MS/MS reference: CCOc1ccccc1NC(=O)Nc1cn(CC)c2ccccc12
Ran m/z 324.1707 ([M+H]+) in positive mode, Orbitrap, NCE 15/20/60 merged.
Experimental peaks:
>30%: 110.0598 [C6H8NO+]; 138.0914 [C8H12NO+] | 5-30%: 92.0492 [C6H6N+]; 106.0649 [C7H8N+]; 109.0520 [C6H7NO+]; 132.0680 [C8H8N2+]; 133.0759 [C8H9N2+]; 161.1072 [C10H13N2+]; 324.1706 [C19H22N3O2+] | <5%: 93.0332 [C6H5O+]; 159.0916 [C10H11N2+]; 187.0867 [C11H11N2O+]
